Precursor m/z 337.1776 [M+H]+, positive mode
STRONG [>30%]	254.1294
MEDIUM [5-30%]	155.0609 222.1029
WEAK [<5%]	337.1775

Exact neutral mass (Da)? 336.1699
Elemental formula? C18H20N6O
Report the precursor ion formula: C18H21N6O+
Report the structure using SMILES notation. COC1CC(c2nncn2C)N(Cc2cn3ccccc3c2C#N)C1
Name: 2-{[(2S,4R)-4-methoxy-2-(4-methyl-4H-1,2,4-triazol-3-yl)pyrrolidin-1-yl]methyl}indolizine-1-carbonitrile
MS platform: Bruker timsTOF Pro 2
Energy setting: 20 eV
Collision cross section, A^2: 178.9
